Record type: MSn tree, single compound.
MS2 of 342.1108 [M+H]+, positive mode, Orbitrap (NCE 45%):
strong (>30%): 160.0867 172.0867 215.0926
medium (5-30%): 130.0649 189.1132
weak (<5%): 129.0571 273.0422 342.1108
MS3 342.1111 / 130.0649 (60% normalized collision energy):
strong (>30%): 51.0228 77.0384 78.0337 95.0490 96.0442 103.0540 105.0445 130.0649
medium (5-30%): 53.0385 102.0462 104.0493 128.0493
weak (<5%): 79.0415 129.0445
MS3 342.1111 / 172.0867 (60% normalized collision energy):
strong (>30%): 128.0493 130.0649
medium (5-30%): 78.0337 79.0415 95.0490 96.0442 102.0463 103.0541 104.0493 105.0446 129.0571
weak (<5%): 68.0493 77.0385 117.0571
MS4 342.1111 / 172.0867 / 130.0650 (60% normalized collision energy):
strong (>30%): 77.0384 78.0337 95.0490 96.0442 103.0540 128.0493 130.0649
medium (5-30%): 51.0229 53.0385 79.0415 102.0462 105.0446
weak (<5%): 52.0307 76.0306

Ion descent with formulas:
C17H17ClN5O+, minus C7H7ClN2O gives C10H10N3+, minus CH2N2 gives C9H8N+
Q: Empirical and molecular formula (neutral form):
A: C17H16ClN5O
Q: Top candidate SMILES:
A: Cn1nc(-c2ccccn2)cc1CNC(=O)Nc1ccccc1Cl
